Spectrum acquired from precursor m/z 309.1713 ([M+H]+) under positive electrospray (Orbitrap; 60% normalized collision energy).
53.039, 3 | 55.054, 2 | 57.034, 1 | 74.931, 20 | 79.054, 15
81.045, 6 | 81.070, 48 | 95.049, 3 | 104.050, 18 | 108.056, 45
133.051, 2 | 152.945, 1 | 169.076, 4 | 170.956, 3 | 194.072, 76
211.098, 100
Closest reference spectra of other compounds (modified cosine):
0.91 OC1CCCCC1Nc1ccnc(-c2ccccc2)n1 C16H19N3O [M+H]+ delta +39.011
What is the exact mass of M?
308.1637
Formulas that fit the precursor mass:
C18H20N4O (+1.0 ppm), C10H24N6O3S (+3.1 ppm), C16H25N2O2P (-4.4 ppm), C17H25ClN2O (-4.9 ppm); 12 CHNOPSFCl formulas within 5 ppm
Formula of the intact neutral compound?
C18H20N4O
Give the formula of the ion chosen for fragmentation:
C18H21N4O+
Which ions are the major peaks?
211.098 C12H11N4+, 194.072 C12H8N3+, 95.049 C6H7O+, 81.070 C6H9+, 79.054 C6H7+
Output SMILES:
OC1CCC(Nc2nc(-c3ccccc3)nc3[nH]ccc23)CC1
Can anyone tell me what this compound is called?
Derenofylline
